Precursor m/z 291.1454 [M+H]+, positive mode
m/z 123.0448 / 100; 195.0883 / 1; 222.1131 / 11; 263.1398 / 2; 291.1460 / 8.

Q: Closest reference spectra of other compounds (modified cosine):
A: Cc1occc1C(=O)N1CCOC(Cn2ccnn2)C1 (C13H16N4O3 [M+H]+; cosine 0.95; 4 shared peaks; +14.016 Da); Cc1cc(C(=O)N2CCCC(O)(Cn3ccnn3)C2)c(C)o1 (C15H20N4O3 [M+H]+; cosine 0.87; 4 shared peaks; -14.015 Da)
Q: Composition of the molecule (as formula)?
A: C14H18N4O3
Q: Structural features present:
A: amide; morpholine; furan
Q: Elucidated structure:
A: CCc1occc1C(=O)N1CCOC(Cn2ccnn2)C1
Q: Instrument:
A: Bruker timsTOF Pro 2
Q: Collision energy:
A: 20 eV
Q: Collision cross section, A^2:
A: 163.8
